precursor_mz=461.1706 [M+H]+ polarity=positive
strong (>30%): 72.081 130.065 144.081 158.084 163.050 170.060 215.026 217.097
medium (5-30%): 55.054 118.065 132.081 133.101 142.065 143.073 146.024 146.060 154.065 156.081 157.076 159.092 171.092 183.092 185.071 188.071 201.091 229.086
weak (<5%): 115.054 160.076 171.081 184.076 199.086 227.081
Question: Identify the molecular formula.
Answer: C26H24N2O6
Question: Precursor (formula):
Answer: C26H25N2O6+
Question: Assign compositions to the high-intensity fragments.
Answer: 217.097 C12H13N2O2+, 188.071 C11H10NO2+, 171.092 C11H11N2+, 170.060 C11H8NO+, 158.084 C10H10N2+, 144.081 C10H10N+, 130.065 C9H8N+, 118.065 C8H8N+
Question: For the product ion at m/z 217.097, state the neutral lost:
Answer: C14H12O4
Question: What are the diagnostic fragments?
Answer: 130.065 = indolylmethyl (quinolinium)
Question: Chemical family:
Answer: Carboxylic acids and derivatives
Question: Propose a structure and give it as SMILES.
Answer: O=C(COc1ccc2c3c(c(=O)oc2c1)CCCC3)NC(Cc1c[nH]c2ccccc12)C(=O)O
Question: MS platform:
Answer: Orbitrap ID-X
Question: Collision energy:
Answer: 60% (normalized)
